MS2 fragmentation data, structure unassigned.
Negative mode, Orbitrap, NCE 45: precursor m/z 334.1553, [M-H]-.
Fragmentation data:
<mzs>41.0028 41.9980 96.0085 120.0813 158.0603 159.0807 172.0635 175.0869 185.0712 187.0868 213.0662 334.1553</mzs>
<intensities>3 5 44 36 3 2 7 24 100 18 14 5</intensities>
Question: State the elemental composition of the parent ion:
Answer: C20H20N3O2-
Question: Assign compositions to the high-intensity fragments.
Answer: 213.0662 C12H9N2O2-, 187.0868 C11H11N2O-, 185.0712 C11H9N2O-, 175.0869 C10H11N2O-, 120.0813 C8H10N-
Question: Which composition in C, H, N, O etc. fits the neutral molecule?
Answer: C20H21N3O2
Question: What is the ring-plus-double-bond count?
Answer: 12
Question: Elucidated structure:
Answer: Cc1ccc(-c2cc(=O)n(CC(=O)Nc3ccc(C)c(C)c3)[nH]2)cc1
Question: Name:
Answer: N-(3,4-DIMETHYLPHENYL)-2-[3-(4-METHYLPHENYL)-5-OXO-2,5-DIHYDRO-1H-PYRAZOL-1-YL]ACETAMIDE
